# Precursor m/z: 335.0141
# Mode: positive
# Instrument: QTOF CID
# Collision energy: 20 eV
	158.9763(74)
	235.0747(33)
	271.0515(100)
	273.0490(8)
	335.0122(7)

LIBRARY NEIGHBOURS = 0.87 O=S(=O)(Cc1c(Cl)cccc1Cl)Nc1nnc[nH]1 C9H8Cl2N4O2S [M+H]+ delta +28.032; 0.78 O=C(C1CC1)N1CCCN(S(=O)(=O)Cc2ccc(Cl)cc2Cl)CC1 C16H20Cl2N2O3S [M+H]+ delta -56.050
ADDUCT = [M+H]+
CANDIDATE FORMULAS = C10H14F3O3PS2 (-1.7 ppm), C11H12Cl2N4O2S (+3.1 ppm), C10H16Cl2O6S (+7.1 ppm), C13H10F3O3PS (+8.3 ppm); 115 CHNOPSFCl formulas within 10 ppm
FORMULA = C11H12Cl2N4O2S
SMILES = Cc1nc(NS(=O)(=O)Cc2c(Cl)cccc2Cl)n(C)n1
NAME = 1-(2,6-dichlorophenyl)-N-(1,3-dimethyl-1H-1,2,4-triazol-5-yl)methanesulfonamide
